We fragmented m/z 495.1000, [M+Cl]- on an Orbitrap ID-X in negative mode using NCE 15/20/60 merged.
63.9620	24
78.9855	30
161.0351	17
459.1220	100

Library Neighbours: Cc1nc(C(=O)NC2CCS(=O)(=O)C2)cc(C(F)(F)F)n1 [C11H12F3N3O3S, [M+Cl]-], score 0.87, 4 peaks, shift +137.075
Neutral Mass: 460.1304
Formula: C22H24N2O7S
Precursor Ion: C22H24ClN2O7S-
Fragments: 459.1220 C22H23N2O7S-; 161.0351 C8H5N2O2-; 78.9855 CH3O2S-; 63.9620 O2S-
Smiles: CCOc1cc(C(CS(C)(=O)=O)N2C(=O)c3cccc(NC(C)=O)c3C2=O)ccc1OC
Name: Apremilast
